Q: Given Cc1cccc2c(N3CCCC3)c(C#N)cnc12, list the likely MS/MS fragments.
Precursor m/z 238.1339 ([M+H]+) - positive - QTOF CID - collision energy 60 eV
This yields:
ms2:
- mz: 127.0431
  intensity: 33
- mz: 140.0501
  intensity: 18
  ion: "C10H6N+"
- mz: 154.0530
  intensity: 100
  ion: "C10H6N2+"
- mz: 167.0611
  intensity: 20
  ion: "C11H7N2+"
- mz: 168.0688
  intensity: 18
  ion: "C11H8N2+"
- mz: 180.0565
  intensity: 45
  ion: "C11H6N3+"
- mz: 181.0659
  intensity: 80
  ion: "C11H7N3+"
- mz: 193.0660
  intensity: 16
  ion: "C12H7N3+"
- mz: 194.0720
  intensity: 28
  ion: "C12H8N3+"
- mz: 195.0827
  intensity: 14
